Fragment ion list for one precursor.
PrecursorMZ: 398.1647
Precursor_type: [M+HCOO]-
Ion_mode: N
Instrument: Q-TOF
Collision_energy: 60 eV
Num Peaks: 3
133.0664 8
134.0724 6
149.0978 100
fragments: 149.0978 C10H13O-; 134.0724 C9H10O-; 133.0664 C9H9O-
formula: C18H27NO4S
smiles: O(CCNC(=O)CC1CCS(=O)(=O)C1)c1ccc(C(C)(C)C)cc1
